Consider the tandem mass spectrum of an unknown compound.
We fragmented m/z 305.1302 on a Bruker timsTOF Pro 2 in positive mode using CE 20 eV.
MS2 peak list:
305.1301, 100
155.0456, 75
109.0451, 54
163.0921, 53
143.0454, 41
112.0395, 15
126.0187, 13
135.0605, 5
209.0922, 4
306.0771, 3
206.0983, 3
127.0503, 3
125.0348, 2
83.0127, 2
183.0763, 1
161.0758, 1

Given [M+H]+, one obtains M = 305.1302 - 1.0073 = 304.1229 Da.
Accurate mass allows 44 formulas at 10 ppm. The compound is C16H17FN2O3 (+2.0 ppm, 9 rings plus double bonds).
Annotated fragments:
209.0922 C10H13N2O3+, loss of C6H5F
163.0921 C11H12F+, loss of C5H6N2O3
155.0456 C6H7N2O3+, loss of C10H11F
143.0454 C5H7N2O3+, loss of C11H11F
135.0605 C9H8F+, loss of C7H10N2O3
126.0187 C5H4NO3+, loss of C11H14FN
112.0395 C5H6NO2+, loss of C11H12FNO
109.0451 C7H6F+, loss of C9H12N2O3; fluorobenzyl
Structural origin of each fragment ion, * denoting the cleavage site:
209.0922 *CC1CCCN1C(=O)c1cc(CO)on1
163.0921 *CCCC(*)Cc1ccc(F)cc1
155.0456 *CN(*)C(=O)c1cc(CO)on1
143.0454 *N(*)C(=O)c1cc(CO)on1
In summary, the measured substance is O=C(c1cc(CO)on1)N1CCCC1Cc1ccc(F)cc1, of composition C16H17FN2O3.
